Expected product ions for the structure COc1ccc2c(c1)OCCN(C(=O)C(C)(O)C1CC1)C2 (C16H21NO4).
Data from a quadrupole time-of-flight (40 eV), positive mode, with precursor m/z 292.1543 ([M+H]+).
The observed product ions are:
67.054	104	C5H7+
77.038	95	C6H5+
91.053	144	C7H7+
93.070	95	C7H9+
105.069	147	C8H9+
109.066	203	C7H9O+
110.096	128	C7H12N+
121.066	518	C8H9O+
135.080	355	C9H11O+
137.060	999	C8H9O2+
163.075	438	C10H11O2+
178.087	777	C10H12NO2+
Collision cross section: 165.8
